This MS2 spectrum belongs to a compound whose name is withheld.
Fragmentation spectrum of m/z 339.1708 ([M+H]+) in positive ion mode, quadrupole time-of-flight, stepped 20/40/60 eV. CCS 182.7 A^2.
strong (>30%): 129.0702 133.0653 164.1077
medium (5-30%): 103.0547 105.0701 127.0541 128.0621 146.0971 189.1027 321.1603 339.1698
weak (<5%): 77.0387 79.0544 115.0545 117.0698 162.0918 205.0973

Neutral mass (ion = [M+H]+): 339.1708 - 1.0073 = 338.1635 Da.
Searched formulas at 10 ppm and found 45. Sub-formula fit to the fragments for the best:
C13H22N8OS -0.6 ppm, 100%
C20H22N2O3 +1.4 ppm, 100%
C17H23FN2O4 -2.0 ppm, 100%
Tie-break: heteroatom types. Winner C20H22N2O3 (+1.4 ppm, RDBE 11); runner-up C13H22N8OS needs more element kinds.
Taking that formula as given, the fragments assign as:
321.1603 C20H21N2O2+, loss of water (H2O)
189.1027 C11H13N2O+, loss of C9H10O2
164.1077 C10H14NO+, loss of C10H9NO2
146.0971 C10H12N+, loss of C10H11NO3
133.0653 C9H9O+, loss of C11H14N2O2
129.0702 C10H9+, loss of C10H14N2O3
128.0621 C10H8+, loss of C10H15N2O3
127.0541 C10H7+, loss of C10H16N2O3
105.0701 C8H9+, loss of C12H14N2O3
These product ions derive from O=C(NCC1(O)Cc2ccccc2C1)NC1CCc2c(O)cccc21, molecular formula C20H22N2O3.
